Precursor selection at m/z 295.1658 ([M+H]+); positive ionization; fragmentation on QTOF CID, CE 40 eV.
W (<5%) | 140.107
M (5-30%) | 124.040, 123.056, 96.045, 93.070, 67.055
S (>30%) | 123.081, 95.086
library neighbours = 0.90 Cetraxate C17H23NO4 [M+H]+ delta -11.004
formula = C15H22N2O4
precursor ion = C15H23N2O4+
rdbe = 6
smiles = c1(C)cc(CC(=O)NC2CCCCCC2C(=O)OC)no1
name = methyl 2-[2-(5-methyl-1,2-oxazol-3-yl)acetamido]cycloheptane-1-carboxylate
